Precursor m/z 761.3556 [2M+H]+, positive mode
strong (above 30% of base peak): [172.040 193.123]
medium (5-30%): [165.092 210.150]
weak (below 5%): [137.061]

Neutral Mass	380.1736
Formula	C22H24N2O4
Precursor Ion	C44H49N4O8+
Smiles	CCOc1ccc(CCNC(=O)c2c[nH]c(=O)c3ccccc23)cc1OCC
Instrument	Bruker timsTOF Pro 2
Collision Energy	60 eV
Ccs	257.3
